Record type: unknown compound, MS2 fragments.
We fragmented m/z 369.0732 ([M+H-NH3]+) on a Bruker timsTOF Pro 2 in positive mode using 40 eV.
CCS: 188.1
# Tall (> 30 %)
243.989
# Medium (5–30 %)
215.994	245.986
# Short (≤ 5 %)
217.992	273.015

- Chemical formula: C19H19N3O2S2
- What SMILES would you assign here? NC(=O)CN(C(=O)c1ccc(-c2nc3ccccc3s2)s1)C1CCCC1
